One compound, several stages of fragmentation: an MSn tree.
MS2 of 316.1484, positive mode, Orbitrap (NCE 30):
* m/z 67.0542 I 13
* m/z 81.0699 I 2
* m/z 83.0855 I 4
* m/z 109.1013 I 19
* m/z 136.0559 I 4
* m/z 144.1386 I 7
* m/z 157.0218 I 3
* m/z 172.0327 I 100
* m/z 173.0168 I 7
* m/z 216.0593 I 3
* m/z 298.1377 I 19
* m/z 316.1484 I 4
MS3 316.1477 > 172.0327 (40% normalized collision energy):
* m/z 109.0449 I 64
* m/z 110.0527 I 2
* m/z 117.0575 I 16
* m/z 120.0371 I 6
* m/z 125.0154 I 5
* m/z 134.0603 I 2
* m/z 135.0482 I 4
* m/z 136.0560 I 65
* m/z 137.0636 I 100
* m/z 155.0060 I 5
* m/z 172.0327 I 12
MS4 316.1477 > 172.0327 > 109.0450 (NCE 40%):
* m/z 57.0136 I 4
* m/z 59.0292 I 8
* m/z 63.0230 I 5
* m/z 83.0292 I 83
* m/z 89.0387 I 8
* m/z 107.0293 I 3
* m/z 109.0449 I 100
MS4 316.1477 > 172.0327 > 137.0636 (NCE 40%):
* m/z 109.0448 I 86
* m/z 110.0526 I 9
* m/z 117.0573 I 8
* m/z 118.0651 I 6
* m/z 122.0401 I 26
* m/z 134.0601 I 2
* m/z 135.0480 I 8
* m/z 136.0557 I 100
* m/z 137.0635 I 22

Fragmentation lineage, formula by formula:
C16H24ClFNO2+ -(C8H16O2)-> C8H8ClFN+ -(CH2ClN)-> C7H6F+
C16H24ClFNO2+ -(C8H16O2)-> C8H8ClFN+ -(Cl)-> C8H8FN+
How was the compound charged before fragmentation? [M+H]+. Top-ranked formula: C16H23ClFNO2. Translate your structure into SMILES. OCC(NCC(O)c1ccc(F)cc1Cl)C1CCCCC1.
